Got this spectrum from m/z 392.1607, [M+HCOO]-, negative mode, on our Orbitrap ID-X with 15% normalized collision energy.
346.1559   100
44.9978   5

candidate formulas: C12H27ClFN3O5 (+0.5 ppm), C18H25ClF3N (-0.8 ppm), C21H21N3O2 (-2.5 ppm), C12H23FN7O2P (-2.9 ppm); 24 CHNOPSFCl formulas within 5 ppm
formula: C21H21N3O2
fragments: 346.1559 C21H20N3O2-
neutral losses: CH2O2 (formic acid from the adduct) to 346.1559
rdbe: 13
smiles: CC(=O)Nc1cc(C(=O)NC(C)c2ccccc2)c2ccc(C)nc2c1
name: 7-ACETAMIDO-2-METHYL-N-(1-PHENYLETHYL)QUINOLINE-5-CARBOXAMIDE
